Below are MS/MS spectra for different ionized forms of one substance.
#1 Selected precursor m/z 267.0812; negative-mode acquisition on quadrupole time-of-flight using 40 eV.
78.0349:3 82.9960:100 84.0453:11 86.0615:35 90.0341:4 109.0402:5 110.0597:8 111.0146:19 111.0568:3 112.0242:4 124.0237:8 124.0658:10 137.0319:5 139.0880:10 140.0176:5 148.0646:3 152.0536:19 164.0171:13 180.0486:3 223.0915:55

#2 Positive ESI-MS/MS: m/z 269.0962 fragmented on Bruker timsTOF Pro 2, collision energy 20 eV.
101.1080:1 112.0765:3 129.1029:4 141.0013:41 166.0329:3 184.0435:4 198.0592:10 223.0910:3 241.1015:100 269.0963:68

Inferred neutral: 268.0885 from 267.0812 as [M-H]-, 268.0889 from 269.0962 as [M+H]+
Formula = C12H16N2O3S
Fragments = from the [M-H]- precursor, 223.0915 C11H15N2OS-; 152.0536 C8H10NS-; 111.0146 C5H5NS-; 86.0615 C4H8NO-; 82.9960 C4H3S-
Smiles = C1(=O)NCCN(Cc2ccsc2C(=O)O)C1(C)C
